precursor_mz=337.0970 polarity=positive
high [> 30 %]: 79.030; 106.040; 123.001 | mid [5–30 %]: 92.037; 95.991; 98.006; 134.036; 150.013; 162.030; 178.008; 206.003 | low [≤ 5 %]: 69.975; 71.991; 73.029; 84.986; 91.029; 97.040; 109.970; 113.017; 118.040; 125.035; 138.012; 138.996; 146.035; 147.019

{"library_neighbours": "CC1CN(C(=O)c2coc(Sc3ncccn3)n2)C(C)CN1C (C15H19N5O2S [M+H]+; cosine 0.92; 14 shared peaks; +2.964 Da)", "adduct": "[M+H]+", "formula": "C14H16N4O4S", "smiles": "CCOC(=O)CCN(C)C(=O)c1coc(Sc2ncccn2)n1", "name": "ethyl 3-{N-methyl-1-[2-(pyrimidin-2-ylsulfanyl)-1,3-oxazol-4-yl]formamido}propanoate", "instrument": "Bruker timsTOF Pro 2", "collision_energy": "60 eV", "ccs": "175.2"}
